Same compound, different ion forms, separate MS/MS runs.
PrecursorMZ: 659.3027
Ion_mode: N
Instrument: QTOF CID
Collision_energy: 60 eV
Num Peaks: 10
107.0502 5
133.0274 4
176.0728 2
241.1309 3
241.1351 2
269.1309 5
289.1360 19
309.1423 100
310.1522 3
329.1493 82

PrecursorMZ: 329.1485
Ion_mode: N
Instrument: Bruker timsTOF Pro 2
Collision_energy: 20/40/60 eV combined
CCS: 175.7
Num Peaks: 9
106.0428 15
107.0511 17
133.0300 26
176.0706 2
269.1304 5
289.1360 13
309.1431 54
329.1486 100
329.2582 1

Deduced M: 330.1550 from 659.3027 as [2M-H]-, 330.1558 from 329.1485 as [M-H]-.
Formula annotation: C16H21F3N2O2
Interpreted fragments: from the [2M-H]- precursor, 309.1423 C16H19F2N2O2-, 289.1360 C16H18FN2O2-, 133.0274 C6H4F3-, 107.0502 C7H7O-
Elucidated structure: CC1(C)CN(CC(F)(F)F)CCN1C(=O)Cc1cccc(O)c1
